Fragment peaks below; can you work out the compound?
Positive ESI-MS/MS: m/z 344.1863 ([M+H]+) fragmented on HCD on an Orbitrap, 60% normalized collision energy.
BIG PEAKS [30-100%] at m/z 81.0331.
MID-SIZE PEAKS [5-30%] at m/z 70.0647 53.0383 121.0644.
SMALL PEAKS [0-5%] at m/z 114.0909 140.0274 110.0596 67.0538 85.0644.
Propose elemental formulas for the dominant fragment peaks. 121.0644 C8H9O+, 114.0909 C6H12NO+, 81.0331 C5H5O+, 70.0647 C4H8N+, 53.0383 C4H5+
What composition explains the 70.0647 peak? C4H8N+
Are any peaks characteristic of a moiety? 121.0644 = methoxybenzyl
MolecularFormula: C20H25NO4
Degree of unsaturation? 9
Detected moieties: amide, methoxy, benzene ring, furan
Q: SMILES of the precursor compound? C1CC(N(Cc2ccco2)C(=O)CCc2ccc(OC)cc2)CCO1
